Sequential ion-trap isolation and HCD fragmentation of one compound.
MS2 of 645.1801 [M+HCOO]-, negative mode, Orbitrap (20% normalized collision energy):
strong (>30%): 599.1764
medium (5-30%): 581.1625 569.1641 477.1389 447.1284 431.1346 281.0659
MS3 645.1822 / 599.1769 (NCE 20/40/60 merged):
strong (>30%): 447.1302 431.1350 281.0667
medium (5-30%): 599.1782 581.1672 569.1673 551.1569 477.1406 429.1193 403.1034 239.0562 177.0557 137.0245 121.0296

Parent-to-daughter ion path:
C31H33O15-, minus CH2O2 gives C30H31O13-
Write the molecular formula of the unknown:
C30H32O13
Biosynthetic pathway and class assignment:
Terpenoids; Monoterpenoids
Structure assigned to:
mudanpioside C
Enter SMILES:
CC12CC3(O)OC(O1)C1(COC(=O)c4ccccc4)C3CC21OC1OC(COC(=O)c2ccc(O)cc2)C(O)C(O)C1O
Dominant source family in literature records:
Paeoniaceae
